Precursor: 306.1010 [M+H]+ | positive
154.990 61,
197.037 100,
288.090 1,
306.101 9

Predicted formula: C15H16ClN3O2
Can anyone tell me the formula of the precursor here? C15H17ClN3O2+
Label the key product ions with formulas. 197.037 C10H10ClO2+; 154.990 C7H4ClO2+
What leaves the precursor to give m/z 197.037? C5H7N3
Structure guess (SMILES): CC(C)Oc1ccc(C(=O)NCc2cccnn2)c(Cl)c1
MS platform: Bruker timsTOF Pro 2
Collision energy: 20 eV
CCS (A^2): 174.7
